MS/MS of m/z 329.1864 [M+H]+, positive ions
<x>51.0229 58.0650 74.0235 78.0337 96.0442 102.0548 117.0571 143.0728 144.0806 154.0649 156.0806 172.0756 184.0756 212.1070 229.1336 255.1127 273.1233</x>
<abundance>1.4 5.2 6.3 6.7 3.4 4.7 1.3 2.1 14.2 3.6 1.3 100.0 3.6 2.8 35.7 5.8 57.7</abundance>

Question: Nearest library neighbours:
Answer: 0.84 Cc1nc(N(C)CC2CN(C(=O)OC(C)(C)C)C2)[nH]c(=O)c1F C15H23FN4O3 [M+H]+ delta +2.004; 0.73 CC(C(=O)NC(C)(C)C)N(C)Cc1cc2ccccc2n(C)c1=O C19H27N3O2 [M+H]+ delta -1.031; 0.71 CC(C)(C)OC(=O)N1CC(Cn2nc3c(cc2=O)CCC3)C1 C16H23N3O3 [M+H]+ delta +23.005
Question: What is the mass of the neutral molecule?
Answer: 328.1787
Question: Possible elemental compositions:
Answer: C11H26ClFN6O2 (+0.4 ppm), C19H24N2O3 (+1.3 ppm), C13H30Cl2N4O (-1.7 ppm), C14H25ClN6O (+3.9 ppm), C18H29ClO3 (-4.3 ppm); 19 CHNOPSFCl formulas within 5 ppm
Question: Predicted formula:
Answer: C19H24N2O3
Question: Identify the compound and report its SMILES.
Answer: c1(-c2ccc(OCCCNC(=O)OC(C)(C)C)cc2)ccccn1
Question: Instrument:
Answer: Orbitrap ID-X, MSn scans merged into one pseudo-MS2
Question: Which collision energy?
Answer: stepped or merged NCE 15/20/40/60
